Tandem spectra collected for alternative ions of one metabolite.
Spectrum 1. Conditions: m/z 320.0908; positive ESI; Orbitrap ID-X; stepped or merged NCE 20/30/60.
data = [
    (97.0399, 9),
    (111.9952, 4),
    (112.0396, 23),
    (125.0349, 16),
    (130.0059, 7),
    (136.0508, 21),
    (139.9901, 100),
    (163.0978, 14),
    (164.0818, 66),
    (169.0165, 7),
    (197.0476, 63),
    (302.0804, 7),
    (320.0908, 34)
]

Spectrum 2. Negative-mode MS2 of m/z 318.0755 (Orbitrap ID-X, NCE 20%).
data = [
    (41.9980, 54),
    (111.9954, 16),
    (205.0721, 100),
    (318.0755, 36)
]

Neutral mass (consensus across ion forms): 319.0835 from 320.0908 as [M+H]+, 319.0828 from 318.0755 as [M-H]-
FORMULA: C14H14ClN5O2
FRAGMENTS: from the [M-H]- precursor, 205.0721 C9H9N4O2-; 111.9954 C5H3ClN-; 41.9980 CNO-
SMILES: O=C(NCCCNC(=O)c1cccnc1Cl)c1cnccn1
NAME: N-[3-[(2-chloropyridine-3-carbonyl)amino]propyl]pyrazine-2-carboxamide
